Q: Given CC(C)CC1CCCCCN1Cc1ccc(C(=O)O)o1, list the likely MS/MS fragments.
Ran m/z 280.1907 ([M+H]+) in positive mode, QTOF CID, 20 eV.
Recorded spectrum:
TALL, >30%	280.1912 [C16H26NO3+] 125.0238 [C6H5O3+]
MEDIUM, 5-30%	154.1594 [C10H20N+] 81.0340 [C5H5O+]
SHORT, <5%	156.1748 [C10H22N+] 97.0296 [C5H5O2+]
Collision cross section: 167.6
